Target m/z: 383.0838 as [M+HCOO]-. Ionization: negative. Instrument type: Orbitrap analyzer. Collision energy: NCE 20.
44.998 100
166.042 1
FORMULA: C16H19ClN2O2S
PRECURSOR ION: C17H20ClN2O4S-
SMILES: COC(C)(CNC(=O)NCc1cccs1)c1cccc(Cl)c1
